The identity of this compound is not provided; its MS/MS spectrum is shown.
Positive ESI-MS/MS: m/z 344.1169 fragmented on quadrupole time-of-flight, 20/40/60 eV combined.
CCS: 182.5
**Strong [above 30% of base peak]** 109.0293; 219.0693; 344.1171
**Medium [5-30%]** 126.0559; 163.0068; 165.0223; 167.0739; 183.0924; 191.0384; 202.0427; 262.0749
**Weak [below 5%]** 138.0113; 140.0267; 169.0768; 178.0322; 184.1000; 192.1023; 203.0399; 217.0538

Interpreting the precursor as [M+H]+ gives M = 344.1169 - 1.0073, i.e. 343.1096 Da.
Mass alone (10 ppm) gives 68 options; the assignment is C18H18ClN3O2, error +2.5 ppm, RDBE 11.
Assigned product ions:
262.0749 C13H13ClN3O+, loss of C5H6O
219.0693 C12H12ClN2+, loss of C6H7NO2
202.0427 C12H9ClN+, loss of C6H10N2O2
167.0739 C12H9N+, loss of C6H10ClN2O2
165.0223 C8H6ClN2+, loss of C10H13NO2
163.0068 C8H4ClN2+, loss of C10H15NO2
109.0293 C6H5O2+, loss of C12H14ClN3
Q: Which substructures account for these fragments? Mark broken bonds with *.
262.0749 *C(=O)NC1CCN(c2ccc(Cl)cc2C#N)CC1
219.0693 *C1CCN(c2ccc(Cl)cc2C#N)CC1
109.0293 *C(=O)c1ccc(C)o1
Structure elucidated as Cc1ccc(C(=O)NC2CCN(c3ccc(Cl)cc3C#N)CC2)o1; its formula is C18H18ClN3O2.
